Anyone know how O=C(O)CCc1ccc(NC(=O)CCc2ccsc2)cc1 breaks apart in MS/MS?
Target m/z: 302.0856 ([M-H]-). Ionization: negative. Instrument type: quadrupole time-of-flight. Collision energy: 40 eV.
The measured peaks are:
(92.051,346) = C6H6N-
(92.056,44)
(96.004,620) = C5H4S-
(109.012,315) = C6H5S-
(111.028,871) = C6H7S-
(118.066,258) = C8H8N-
(120.082,1000) = C8H10N-
(137.006,76) = C7H5OS-
(164.072,24) = C9H10NO2-
(256.081,36) = C15H14NOS-
